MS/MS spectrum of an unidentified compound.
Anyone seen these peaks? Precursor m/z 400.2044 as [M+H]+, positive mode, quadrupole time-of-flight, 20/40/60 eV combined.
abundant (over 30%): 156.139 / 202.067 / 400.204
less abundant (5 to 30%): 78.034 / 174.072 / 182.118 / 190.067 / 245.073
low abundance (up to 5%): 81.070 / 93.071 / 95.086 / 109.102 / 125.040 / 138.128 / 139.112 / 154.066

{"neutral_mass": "399.1958", "fragments": "245.073 C13H10FN2O2+; 202.067 C12H9FNO+; 156.139 C9H18NO+", "formula": "C22H26FN3O3", "name": "N-{[3-fluoro-4-(pyridin-3-yloxy)phenyl]methyl}-3-(oxan-4-yl)pyrrolidine-1-carboxamide", "smiles": "O=C(NCc1ccc(Oc2cccnc2)c(F)c1)N1CCC(C2CCOCC2)C1"}
